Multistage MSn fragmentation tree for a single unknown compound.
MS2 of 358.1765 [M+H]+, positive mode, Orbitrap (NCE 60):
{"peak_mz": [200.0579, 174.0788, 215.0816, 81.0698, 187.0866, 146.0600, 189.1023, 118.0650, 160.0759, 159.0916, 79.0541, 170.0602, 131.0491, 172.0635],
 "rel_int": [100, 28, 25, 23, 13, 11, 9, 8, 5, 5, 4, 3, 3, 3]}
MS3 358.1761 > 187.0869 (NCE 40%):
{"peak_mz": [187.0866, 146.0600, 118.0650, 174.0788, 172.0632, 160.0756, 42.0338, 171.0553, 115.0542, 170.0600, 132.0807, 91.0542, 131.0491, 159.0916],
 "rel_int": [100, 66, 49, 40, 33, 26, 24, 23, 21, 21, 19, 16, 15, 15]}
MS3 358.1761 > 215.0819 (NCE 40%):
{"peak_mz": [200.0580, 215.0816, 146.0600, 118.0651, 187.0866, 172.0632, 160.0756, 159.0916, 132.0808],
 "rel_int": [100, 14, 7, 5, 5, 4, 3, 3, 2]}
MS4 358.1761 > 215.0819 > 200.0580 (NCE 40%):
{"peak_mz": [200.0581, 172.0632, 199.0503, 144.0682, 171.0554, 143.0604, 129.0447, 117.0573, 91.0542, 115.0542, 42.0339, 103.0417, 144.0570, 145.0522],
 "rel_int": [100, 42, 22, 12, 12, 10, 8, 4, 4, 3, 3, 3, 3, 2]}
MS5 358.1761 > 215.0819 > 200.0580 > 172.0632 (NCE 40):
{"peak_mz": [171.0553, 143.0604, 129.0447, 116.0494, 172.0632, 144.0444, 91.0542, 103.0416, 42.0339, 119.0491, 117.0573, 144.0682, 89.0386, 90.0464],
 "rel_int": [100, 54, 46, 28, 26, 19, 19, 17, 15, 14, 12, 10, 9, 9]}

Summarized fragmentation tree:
C19H24N3O4+ -(C8H13NO3)-> C11H11N2O+
C19H24N3O4+ -(C7H13NO2)-> C12H11N2O2+ -(CH3)-> C11H8N2O2+ -(CO)-> C10H8N2O+
Q: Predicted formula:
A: C19H23N3O4
Q: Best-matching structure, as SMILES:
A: COc1ccccc1-c1nn(C)cc1C(=O)NC1CCC(C(=O)O)CC1
